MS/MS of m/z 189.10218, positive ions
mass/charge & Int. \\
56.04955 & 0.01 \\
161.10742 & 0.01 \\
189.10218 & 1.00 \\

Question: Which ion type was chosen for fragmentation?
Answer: [M+H]+
Question: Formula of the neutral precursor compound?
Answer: C11H12N2O
Question: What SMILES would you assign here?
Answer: Cc1cc(=O)n(-c2ccccc2)n1C
Question: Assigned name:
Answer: antipyrine
Question: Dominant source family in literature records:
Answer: Hominidae
Question: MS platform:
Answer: Orbitrap ID-X
Question: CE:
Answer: NCE 20%
